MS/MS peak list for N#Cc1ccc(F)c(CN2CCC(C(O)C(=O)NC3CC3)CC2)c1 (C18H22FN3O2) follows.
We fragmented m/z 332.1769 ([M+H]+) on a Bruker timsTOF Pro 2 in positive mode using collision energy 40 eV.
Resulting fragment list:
247.1241 / 100 <C14H16FN2O+>, 229.1134 / 11 <C14H14FN2+>,
215.0981 / 12 <C13H12FN2+>, 182.1179 / 4 <C10H16NO2+>,
163.0665 / 6 <C9H8FN2+>, 152.1074 / 3 <C9H14NO+>,
134.0405 / 71 <C8H5FN+>, 112.0761 / 6 <C6H10NO+>,
97.0648 / 3 <C6H9O+>, 96.0806 / 3 <C6H10N+>,
95.0726 / 4 <C6H9N+>, 94.0655 / 4 <C6H8N+>,
84.0810 / 4 <C5H10N+>, 82.0653 / 9 <C5H8N+>
